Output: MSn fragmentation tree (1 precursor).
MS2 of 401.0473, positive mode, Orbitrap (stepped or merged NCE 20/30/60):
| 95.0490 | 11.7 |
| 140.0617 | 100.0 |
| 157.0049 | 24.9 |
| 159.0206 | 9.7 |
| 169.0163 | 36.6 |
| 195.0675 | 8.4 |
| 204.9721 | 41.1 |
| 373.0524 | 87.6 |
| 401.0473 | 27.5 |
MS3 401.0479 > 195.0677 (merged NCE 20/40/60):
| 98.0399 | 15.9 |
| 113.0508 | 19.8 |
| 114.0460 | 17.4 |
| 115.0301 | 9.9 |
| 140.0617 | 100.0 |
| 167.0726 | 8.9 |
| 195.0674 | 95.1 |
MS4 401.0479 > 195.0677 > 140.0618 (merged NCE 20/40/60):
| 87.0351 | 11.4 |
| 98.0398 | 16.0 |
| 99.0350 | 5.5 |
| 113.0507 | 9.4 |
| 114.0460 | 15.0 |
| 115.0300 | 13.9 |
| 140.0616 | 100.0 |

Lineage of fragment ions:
C15H15ClFN4O4S+ -(C7H7ClO3S)-> C8H8FN4O+ -(C2HNO)-> C6H7FN3+
{"adduct": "[M+H]+", "formula": "C15H14ClFN4O4S", "smiles": "COc1ccc(S(=O)(=O)N2CCN(c3ncc(F)cn3)C(=O)C2)cc1Cl"}
